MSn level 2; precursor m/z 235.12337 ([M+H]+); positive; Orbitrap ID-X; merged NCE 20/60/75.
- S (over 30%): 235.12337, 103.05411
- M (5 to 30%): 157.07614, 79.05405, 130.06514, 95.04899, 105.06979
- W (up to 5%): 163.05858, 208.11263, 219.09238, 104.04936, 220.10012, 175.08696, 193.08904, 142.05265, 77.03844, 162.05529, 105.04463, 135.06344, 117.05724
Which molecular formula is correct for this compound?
C16H14N2
Can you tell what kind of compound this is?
Benzodiazines
Compound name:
6,7-Dimethyl-2-phenylquinoxaline
Compound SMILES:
Cc1cc2ncc(-c3ccccc3)nc2cc1C
